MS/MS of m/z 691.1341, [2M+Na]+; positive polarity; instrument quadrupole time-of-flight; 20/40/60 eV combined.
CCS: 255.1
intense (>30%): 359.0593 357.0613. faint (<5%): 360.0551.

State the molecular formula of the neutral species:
C16H15ClN2O4
Main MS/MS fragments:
357.0613 C16H15ClN2NaO4+
